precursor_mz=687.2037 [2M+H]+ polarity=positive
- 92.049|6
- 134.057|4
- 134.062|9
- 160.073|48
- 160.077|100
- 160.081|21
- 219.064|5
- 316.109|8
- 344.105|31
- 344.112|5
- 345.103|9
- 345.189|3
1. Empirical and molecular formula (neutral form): C17H14FN3O4
2. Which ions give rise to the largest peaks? 316.109 C16H15FN3O3+, 92.049 C6H6N+
3. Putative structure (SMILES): CC(NC(=O)c1ccc([N+](=O)[O-])cc1F)c1ccc2c(c1)CC(=O)N2
4. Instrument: Bruker timsTOF Pro 2
5. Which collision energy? 40 eV
6. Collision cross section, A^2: 262.8
